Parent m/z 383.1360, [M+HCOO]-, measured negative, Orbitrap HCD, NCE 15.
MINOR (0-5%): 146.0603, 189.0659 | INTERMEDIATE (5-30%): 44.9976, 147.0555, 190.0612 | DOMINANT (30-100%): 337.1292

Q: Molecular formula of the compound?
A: C18H18N4O3
Q: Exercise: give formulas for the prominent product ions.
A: 337.1292 C18H17N4O3-
Q: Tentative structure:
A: COc1ccn2ncc(C(=O)NC(Cc3ccccc3)C(N)=O)c2c1
